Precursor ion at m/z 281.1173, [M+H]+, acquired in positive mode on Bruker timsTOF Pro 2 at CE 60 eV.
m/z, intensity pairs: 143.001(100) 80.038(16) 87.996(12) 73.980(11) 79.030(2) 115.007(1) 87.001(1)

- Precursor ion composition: C13H18ClN4O+
- Which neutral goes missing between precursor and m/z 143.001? C8H14N2
- Formula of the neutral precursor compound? C13H17ClN4O
- Translate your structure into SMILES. Cn1cc(Cl)c(C(=O)NCC2(C#N)CCCCC2)n1
